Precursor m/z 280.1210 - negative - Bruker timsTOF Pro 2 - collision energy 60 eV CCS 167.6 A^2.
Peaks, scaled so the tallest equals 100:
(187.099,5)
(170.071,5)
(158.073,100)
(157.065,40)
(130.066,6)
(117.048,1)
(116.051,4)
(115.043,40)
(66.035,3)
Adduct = [M-H]-
Formula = C15H15N5O
Smiles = O=C(NCCc1nc(-c2ccccc2)n[nH]1)c1ccc[nH]1
